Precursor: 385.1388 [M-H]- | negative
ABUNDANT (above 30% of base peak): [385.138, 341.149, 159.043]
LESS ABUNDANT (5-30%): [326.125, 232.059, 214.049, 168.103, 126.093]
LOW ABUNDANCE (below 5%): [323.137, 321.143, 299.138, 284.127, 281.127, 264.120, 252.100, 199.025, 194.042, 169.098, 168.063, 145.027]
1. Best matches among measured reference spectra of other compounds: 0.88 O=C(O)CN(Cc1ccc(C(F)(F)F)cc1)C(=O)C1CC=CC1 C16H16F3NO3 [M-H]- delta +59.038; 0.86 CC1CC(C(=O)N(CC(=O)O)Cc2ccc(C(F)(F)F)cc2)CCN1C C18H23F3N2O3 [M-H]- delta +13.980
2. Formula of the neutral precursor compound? C18H21F3N2O4
3. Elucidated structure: CC(=O)N1CCC(C(=O)N(CC(=O)O)Cc2ccc(C(F)(F)F)cc2)CC1
4. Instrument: Bruker timsTOF Pro 2
5. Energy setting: stepped 20/40/60 eV
6. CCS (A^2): 194.6
